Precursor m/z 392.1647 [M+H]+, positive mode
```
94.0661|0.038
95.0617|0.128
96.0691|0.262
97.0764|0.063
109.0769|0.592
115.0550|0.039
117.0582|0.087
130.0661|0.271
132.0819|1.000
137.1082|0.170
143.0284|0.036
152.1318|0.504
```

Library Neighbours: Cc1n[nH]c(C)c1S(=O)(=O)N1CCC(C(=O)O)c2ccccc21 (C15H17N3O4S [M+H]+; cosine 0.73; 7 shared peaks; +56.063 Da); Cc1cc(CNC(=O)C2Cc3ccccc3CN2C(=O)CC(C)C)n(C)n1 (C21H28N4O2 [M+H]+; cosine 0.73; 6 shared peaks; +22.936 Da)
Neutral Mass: 391.1566
Candidate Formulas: C19H25N3O4S (+2.2 ppm), C15H25N3O9 (-4.2 ppm), C12H25F3N5O4P (-5.6 ppm), C13H30NO10P (-8.5 ppm); 105 CHNOPSFCl formulas within 10 ppm
Formula: C19H25N3O4S
Precursor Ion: C19H26N3O4S+
Fragments: 152.1318 C9H16N2+, 137.1082 C8H13N2+, 132.0819 C9H10N+, 130.0661 C9H8N+, 117.0582 C8H7N+, 109.0769 C6H9N2+, 96.0691 C5H8N2+, 95.0617 C5H7N2+
Smiles: Cc1nn(CC(C)C)c(C)c1S(=O)(=O)N1CCC(C(=O)O)c2ccccc21
Instrument: Bruker timsTOF Pro 2
Collision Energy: 60 eV
Ccs: 183.9
